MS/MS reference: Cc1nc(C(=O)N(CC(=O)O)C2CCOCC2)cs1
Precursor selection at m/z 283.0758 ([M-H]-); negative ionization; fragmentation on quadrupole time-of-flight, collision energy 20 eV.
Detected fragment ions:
mass_to_charge = { 152.054,154.021,155.029,168.049,175.088,194.052,198.060,205.098,209.076,239.086,265.065,283.076 };
rel = { 161,91,117,57,123,42,629,194,167,999,106,945 };
